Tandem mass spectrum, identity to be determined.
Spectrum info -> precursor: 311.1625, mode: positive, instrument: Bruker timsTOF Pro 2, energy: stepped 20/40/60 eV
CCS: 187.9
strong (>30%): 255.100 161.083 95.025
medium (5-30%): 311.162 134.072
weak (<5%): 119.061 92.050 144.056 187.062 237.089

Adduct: [M+H-CH3OH]+
What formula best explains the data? C17H22N6O2
Detected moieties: amide, methoxy, pyrrolidine
Inferred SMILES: COCc1n[nH]c(C2CN(C(=O)c3nccnc3C)CC2C2CC2)n1
